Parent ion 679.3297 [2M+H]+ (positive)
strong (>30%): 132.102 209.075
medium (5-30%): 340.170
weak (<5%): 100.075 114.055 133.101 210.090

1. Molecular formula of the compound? C16H25N3O3S
2. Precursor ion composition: C32H51N6O6S2+
3. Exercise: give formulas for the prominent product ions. 209.075 C10H13N2OS+, 132.102 C6H14NO2+
4. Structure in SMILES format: COCC1CN(C(=O)Nc2nc3c(s2)CCCCCC3)CCO1
5. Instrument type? Bruker timsTOF Pro 2
6. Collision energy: 60 eV
7. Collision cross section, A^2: 253.6
